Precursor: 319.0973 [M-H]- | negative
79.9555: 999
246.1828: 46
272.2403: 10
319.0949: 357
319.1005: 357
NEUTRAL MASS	320.1040
FORMULA	C15H17ClN4O2
INSTRUMENT	Bruker timsTOF Pro 2
COLLISION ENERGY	20/40 eV combined
CCS	198.0
